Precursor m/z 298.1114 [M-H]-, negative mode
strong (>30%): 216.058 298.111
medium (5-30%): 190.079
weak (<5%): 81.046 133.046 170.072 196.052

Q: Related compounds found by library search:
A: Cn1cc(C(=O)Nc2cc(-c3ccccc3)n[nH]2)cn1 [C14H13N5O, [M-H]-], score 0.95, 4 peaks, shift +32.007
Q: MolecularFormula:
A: C15H14FN5O
Q: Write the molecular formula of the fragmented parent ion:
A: C15H13FN5O-
Q: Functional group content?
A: amide, benzene ring, pyrazole, aryl fluoride
Q: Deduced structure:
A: Cc1ccc(F)c(-c2cc(NC(=O)c3cnn(C)c3)[nH]n2)c1
Q: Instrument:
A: Bruker timsTOF Pro 2
Q: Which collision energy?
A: stepped 20/40/60 eV
Q: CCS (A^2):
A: 174.9
